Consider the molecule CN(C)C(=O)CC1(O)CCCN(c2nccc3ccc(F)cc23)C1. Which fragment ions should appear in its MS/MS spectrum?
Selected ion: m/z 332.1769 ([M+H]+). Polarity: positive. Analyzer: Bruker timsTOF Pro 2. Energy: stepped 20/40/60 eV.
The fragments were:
m/z: 241.1141 rel: 1.000 ann: C15H14FN2+, m/z: 332.1774 rel: 0.987 ann: C18H23FN3O2+, m/z: 314.1665 rel: 0.673 ann: C18H21FN3O+, m/z: 175.0672 rel: 0.569 ann: C10H8FN2+, m/z: 146.0406 rel: 0.426 ann: C9H5FN+, m/z: 245.1087 rel: 0.218 ann: C14H14FN2O+
Ion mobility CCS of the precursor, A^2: 175.0
